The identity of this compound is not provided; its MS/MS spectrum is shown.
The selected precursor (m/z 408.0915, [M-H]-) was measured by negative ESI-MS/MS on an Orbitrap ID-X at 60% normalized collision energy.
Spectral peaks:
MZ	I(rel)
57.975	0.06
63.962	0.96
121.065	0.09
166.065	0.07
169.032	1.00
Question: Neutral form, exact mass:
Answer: 409.0984
Question: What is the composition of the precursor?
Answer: C22H18NO5S-
Question: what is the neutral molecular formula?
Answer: C22H19NO5S
Question: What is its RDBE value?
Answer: 14
Question: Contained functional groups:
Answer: carboxylic acid, aniline nitrogen, sulfonamide, benzene ring, furan
Question: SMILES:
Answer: CCc1ccc(S(=O)(=O)Nc2cc3c(C(=O)O)c(C)oc3c3ccccc23)cc1
